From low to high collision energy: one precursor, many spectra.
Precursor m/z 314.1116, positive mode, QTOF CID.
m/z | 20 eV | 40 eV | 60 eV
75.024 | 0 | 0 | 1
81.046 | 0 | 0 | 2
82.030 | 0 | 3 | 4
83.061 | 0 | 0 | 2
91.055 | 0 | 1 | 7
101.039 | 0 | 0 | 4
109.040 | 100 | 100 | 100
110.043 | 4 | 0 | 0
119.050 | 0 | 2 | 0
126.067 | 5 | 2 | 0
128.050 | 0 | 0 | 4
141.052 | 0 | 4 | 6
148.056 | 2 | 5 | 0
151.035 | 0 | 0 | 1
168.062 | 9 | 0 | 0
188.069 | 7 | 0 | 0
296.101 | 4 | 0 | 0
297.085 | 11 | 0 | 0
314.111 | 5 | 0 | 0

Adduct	[M+H]+
Fragments	297.085 C14H12F3N2O2+
Formula	C14H14F3N3O2
Smiles	Cn1cc(C(=O)NC(CO)c2ccccc2C(F)(F)F)cn1
Name	N-{2-hydroxy-1-[2-(trifluoromethyl)phenyl]ethyl}-1-methyl-1H-pyrazole-4-carboxamide
